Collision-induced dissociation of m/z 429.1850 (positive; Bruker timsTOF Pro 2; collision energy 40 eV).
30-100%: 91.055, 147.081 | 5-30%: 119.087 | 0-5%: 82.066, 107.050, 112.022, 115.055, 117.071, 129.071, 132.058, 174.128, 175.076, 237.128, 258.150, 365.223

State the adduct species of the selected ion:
[M+H]+
Molecular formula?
C23H28N2O4S
Canonical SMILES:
COc1ccccc1C1(C(=O)NC2CCN(S(=O)(=O)Cc3ccccc3)CC2)CC1
